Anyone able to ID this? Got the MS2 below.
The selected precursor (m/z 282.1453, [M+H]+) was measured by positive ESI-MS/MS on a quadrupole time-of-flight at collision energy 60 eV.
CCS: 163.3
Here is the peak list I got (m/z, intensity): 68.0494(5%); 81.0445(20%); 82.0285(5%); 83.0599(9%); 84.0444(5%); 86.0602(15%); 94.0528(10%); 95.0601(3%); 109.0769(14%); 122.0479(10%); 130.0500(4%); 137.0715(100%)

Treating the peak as [M+H]+ leaves a neutral of 282.1453 - 1.0073 = 281.1380 Da.
Filtering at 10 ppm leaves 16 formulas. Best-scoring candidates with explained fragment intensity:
C13H19N3O4 +1.7 ppm, 100%
C14H15N7 -3.1 ppm, 98%
C13H20ClN5 -9.6 ppm, 98%
Product-ion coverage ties C13H19N3O4 with C14H15N7; formula assigned as C13H19N3O4 (+1.7 ppm, RDBE 6).
Main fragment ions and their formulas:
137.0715 C7H9N2O+, loss of C6H11NO3
122.0479 C6H6N2O+, loss of C7H14NO3
109.0769 C6H9N2+, loss of C7H11NO4
94.0528 C5H6N2+, loss of C8H14NO4
86.0602 C4H8NO+, loss of C9H12N2O3
84.0444 C4H6NO+, loss of C9H14N2O3
83.0599 C4H7N2+, loss of C9H13NO4
81.0445 C4H5N2+, loss of C9H15NO4
68.0494 C4H6N+, loss of C9H14N2O4
Portions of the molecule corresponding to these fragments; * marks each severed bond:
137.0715 *C(=O)c1cc(CC)nn1C
109.0769 *c1cc(CC)nn1C
86.0602 *C1COCCN1*
84.0444 *C1COCCN1*
What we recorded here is 2-[4-(3-ethyl-1-methyl-1H-pyrazole-5-carbonyl)morpholin-3-yl]acetic acid, with formula C13H19N3O4 and SMILES CCc1cc(C(=O)N2CCOCC2CC(=O)O)n(C)n1.
